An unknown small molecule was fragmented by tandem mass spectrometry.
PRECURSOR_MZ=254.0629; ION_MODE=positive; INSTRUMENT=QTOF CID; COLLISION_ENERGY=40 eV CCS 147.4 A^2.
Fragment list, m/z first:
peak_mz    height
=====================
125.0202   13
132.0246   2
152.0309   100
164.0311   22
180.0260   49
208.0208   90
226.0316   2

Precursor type [M+H]+; M(neutral) = 254.0629 - 1.0073 = 253.0556 Da.
The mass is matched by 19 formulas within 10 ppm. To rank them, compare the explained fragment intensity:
C7H15N3O3S2 +0.6 ppm, 100%
C12H9F2NO3 +2.3 ppm, 100%
C6H10F2N5O2P +6.3 ppm, 100%
C9H16ClNO3S +6.6 ppm, 100%
Fragment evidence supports C12H9F2NO3 and C7H15N3O3S2 equally; accepted formula C12H9F2NO3 at +2.3 ppm with RDBE 8.
Breaking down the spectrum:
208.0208 C10H4F2NO2+, loss of ethanol (C2H6O)
180.0260 C9H4F2NO+, loss of C3H6O2
164.0311 C9H4F2N+, loss of C3H6O3
152.0309 C8H4F2N+, loss of C4H6O3
Parts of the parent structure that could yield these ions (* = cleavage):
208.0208 *C(=O)c1cnc2c(F)c(F)ccc2c1O
180.0260 *c1cnc2c(F)c(F)ccc2c1O
164.0311 *c1cnc2c(F)c(F)ccc2c1*
The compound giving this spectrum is ethyl 7,8-difluoro-4-hydroxyquinoline-3-carboxylate, C12H9F2NO3, SMILES c1(F)ccc2c(O)c(C(=O)OCC)cnc2c1F.
